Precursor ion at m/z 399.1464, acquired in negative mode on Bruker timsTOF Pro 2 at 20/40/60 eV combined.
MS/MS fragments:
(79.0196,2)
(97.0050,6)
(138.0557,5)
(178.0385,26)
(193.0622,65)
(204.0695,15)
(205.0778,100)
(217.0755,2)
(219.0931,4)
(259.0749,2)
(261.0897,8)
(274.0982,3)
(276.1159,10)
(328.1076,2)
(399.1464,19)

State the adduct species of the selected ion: [M-H]-. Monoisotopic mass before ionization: 400.1535. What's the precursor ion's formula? C23H19N4O3-. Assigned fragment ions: 276.1159 C17H14N3O-; 274.0982 C17H12N3O-; 205.0778 C14H9N2-; 204.0695 C14H8N2-; 193.0622 C9H9N2O3-; 178.0385 C8H6N2O3-; 138.0557 C7H8NO2-. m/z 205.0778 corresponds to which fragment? C14H9N2-. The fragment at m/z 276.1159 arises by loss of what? C6H5NO2. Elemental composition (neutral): C23H20N4O3. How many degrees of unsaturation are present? 16. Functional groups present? amide, benzene ring, pyridine, furan. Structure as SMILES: CN(CC(=O)NCc1ccco1)C(=O)c1cc(-c2cccnc2)nc2ccccc12.
